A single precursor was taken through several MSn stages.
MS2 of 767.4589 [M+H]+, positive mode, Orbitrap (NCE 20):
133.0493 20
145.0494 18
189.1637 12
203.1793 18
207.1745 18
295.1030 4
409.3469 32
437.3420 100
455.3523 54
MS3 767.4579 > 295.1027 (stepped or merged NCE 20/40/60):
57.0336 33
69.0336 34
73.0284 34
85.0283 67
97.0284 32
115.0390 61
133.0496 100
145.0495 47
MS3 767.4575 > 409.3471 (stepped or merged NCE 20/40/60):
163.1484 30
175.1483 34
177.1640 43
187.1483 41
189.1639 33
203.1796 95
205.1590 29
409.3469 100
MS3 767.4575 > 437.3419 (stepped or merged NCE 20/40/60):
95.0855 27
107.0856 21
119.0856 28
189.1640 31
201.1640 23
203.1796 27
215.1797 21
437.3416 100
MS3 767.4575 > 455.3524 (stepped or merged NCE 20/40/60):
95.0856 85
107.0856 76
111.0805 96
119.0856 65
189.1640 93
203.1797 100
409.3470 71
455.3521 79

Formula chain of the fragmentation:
C41H67O13+ -(C30H48O4)-> C11H19O9+
C41H67O13+ -(C12H22O12)-> C29H45O+
C41H67O13+ -(C11H22O11)-> C30H45O2+
C41H67O13+ -(C11H20O10)-> C30H47O3+
1. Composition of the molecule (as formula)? C41H66O13
2. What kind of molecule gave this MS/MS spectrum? Triterpenoids
3. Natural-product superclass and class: Terpenoids > Triterpenoids
4. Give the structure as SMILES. CC1(C)CCC2(C(=O)O)CCC3(C)C(=CCC4C5(C)CCC(OC6OCC(O)C(O)C6OC6OC(CO)C(O)C(O)C6O)C(C)(CO)C5CCC43C)C2C1
5. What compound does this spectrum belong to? Cauloside C
6. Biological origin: Hedera taurica, Caulophyllum thalictroides, Caulophyllum robustum and 9 more
